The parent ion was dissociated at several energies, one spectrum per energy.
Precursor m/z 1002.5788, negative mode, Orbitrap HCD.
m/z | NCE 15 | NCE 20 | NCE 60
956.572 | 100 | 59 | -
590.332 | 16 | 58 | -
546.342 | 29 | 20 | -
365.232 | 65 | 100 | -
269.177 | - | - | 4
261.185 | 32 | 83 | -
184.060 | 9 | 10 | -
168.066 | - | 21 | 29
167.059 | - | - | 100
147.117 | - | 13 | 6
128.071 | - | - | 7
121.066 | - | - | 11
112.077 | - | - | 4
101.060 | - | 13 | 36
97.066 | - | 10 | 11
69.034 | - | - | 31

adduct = [M+HCOO]-
fragments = 956.572 C53H82NO14-, 121.066 C8H9O-, 101.060 C5H9O2-, 97.066 C6H9O-, 69.034 C4H5O-
formula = C53H83NO14
class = Phenylpropanoids and polyketides > Macrolide lactams
smiles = COC1CC2CCC(C)C(O)(O2)C(=O)C(=O)N2CCCCC2C(=O)OC(C(C)CC2CCC(OCCO)C(OC)C2)CC(=O)C(C)C=C(C)C(O)C(OC)C(=O)C(C)CC(C)C=CC=CC=C1C
name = 001, RAD
